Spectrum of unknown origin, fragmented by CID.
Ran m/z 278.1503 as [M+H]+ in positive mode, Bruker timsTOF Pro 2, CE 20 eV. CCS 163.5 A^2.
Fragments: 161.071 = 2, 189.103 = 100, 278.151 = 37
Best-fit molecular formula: C14H19N3O3
Q: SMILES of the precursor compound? CC(NC(=O)c1cccnc1N1CCCCC1)C(=O)O
